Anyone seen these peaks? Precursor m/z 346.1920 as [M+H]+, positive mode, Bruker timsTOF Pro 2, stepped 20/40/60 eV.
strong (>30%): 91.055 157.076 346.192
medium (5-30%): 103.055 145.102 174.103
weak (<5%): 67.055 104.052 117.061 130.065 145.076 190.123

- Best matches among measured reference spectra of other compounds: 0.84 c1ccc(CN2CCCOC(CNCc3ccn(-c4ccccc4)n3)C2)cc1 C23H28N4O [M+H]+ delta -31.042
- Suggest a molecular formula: C22H23N3O
- Propose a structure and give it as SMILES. O=C(NCc1ncc(-c2ccccc2)[nH]1)C1CCCC1c1ccccc1
- Name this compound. 2-phenyl-N-[(5-phenyl-1H-imidazol-2-yl)methyl]cyclopentane-1-carboxamide
